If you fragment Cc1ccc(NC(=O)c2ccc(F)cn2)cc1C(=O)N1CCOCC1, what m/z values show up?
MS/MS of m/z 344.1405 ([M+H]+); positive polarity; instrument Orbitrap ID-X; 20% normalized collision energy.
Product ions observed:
mz,intensity,formula
156.0444,25,C10H6NO+
174.0552,41,C10H8NO2+
257.0720,100,C14H10FN2O2+
344.1400,21,C18H19FN3O3+
